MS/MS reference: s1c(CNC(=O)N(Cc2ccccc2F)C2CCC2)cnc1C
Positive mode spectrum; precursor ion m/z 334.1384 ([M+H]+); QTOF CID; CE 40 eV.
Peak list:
strong (>30%): 155.0280
medium (5-30%): 109.0453 113.0298
weak (<5%): 112.0220 157.0243
CCS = 180.9
